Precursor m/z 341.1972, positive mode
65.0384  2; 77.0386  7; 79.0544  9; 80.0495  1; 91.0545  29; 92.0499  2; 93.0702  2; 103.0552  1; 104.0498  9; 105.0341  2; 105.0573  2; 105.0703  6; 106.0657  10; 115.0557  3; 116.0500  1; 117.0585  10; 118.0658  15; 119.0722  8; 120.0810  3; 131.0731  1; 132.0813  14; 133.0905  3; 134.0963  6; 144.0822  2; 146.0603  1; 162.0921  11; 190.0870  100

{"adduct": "[M+H]+", "formula": "C19H24N4O2", "precursor_ion": "C19H25N4O2+", "fragments": "190.0870 C11H12NO2+, 162.0921 C10H12NO+, 132.0813 C9H10N+, 118.0658 C8H8N+, 117.0585 C8H7N+, 106.0657 C7H8N+, 104.0498 C7H6N+, 79.0544 C6H7+", "diagnostic_ions": "77.0386 = phenyl", "groups": "amide; aniline nitrogen; benzene ring; morpholine; pyrrolidine; pyrazole", "smiles": "n1cccn1CC1CCCN1C(=O)c1ccc(N2CCOCC2)cc1", "instrument": "Bruker timsTOF Pro 2", "collision_energy": "60 eV", "ccs": "187.5"}
